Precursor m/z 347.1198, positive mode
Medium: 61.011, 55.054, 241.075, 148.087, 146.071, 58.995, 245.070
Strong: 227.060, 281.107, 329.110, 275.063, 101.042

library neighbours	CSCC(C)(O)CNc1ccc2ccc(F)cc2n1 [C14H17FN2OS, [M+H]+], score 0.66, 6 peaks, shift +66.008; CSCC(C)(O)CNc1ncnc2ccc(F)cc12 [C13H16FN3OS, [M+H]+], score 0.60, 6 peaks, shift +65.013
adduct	[M+H]+
formula	C13H22N4O3S2
neutral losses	H2O (water) to 329.110
name	N-(cyclopropylmethyl)-6-{[2-hydroxy-2-methyl-3-(methylsulfanyl)propyl]amino}pyridazine-3-sulfonamide
smiles	CSCC(C)(O)CNc1ccc(S(=O)(=O)NCC2CC2)nn1
instrument	Orbitrap ID-X
collision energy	30% (normalized)
